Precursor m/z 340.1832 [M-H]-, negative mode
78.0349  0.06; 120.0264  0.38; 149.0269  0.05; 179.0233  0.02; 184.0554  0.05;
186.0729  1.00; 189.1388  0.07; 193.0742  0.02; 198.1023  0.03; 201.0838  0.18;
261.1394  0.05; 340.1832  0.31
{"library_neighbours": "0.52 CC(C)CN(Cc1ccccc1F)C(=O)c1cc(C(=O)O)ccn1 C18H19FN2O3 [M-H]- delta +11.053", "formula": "C20H24FN3O", "precursor_ion": "C20H23FN3O-", "fragments": "201.0838 C12H10FN2-; 186.0729 C12H9FN-; 120.0264 C7H3FN-", "smiles": "CC1CCN(CC(=O)NC(c2ccncc2)c2ccc(F)cc2)CC1", "instrument": "Bruker timsTOF Pro 2", "collision_energy": "40 eV", "ccs": "196.9"}
